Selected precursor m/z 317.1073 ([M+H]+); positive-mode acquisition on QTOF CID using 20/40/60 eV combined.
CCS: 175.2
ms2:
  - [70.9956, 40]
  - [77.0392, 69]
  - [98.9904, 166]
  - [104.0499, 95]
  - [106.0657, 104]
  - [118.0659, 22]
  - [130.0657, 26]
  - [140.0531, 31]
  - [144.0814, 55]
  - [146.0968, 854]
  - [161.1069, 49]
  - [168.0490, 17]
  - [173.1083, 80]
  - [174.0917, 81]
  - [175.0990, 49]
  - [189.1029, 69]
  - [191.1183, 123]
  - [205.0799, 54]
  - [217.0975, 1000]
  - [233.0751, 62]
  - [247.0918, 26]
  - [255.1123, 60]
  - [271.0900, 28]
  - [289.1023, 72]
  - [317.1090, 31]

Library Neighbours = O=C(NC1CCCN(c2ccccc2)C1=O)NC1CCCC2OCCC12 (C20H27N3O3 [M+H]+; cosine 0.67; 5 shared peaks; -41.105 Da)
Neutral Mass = 316.0994
Formula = C15H16N4O2S
Fragments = 217.0975 C12H13N2O2+, 191.1183 C11H15N2O+, 146.0968 C10H12N+
Diagnostic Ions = 77.0392 = phenyl
Groups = amide, lactam, benzene ring
Smiles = Cc1nnsc1C(=O)NC1CCCN(c2ccccc2)C1=O
